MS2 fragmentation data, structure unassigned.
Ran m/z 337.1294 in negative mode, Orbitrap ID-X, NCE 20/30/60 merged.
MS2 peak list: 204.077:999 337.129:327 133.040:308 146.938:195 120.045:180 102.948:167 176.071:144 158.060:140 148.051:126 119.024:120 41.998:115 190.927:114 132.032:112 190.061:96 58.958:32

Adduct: [M-H]-
Formula: C18H18N4O3
Groups: amide; benzene ring; pyridine
Smiles: C(C)c1nnc(-c2ccc(=O)n(CC(=O)Nc3ccc(C)cc3)c2)o1
Name: 2-[5-(5-ETHYL-1,3,4-OXADIAZOL-2-YL)-2-OXO-1,2-DIHYDROPYRIDIN-1-YL]-N-(4-METHYLPHENYL)ACETAMIDE
